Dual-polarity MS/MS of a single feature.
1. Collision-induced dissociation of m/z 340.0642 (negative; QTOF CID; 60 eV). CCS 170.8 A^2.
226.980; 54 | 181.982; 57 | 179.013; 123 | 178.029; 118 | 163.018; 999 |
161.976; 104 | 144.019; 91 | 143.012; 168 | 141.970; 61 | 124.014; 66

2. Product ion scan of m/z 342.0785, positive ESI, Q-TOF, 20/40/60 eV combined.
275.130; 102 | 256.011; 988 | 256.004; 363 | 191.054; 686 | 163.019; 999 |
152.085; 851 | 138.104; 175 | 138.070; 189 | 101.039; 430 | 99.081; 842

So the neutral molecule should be 341.0715 from 340.0642 as [M-H]-, 341.0712 from 342.0785 as [M+H]+.
FORMULA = C13H15F4NO3S
FRAGMENTS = from the [M+H]+ precursor, 99.081 C6H11O+
SMILES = O=S(=O)(NCC1CCCOC1)c1ccc(F)c(C(F)(F)F)c1
